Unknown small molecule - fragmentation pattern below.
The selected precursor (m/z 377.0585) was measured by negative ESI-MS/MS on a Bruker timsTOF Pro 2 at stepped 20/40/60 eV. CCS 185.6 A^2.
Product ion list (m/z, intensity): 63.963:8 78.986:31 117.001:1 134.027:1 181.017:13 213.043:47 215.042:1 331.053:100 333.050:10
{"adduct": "[M+HCOO]-", "precursor_ion": "C14H18ClN2O6S-", "formula": "C13H17ClN2O4S", "groups": "sulfone; methoxy; urea; benzene ring; aryl chloride", "smiles": "COc1ccc(Cl)cc1CNC(=O)NC1CCS(=O)(=O)C1"}
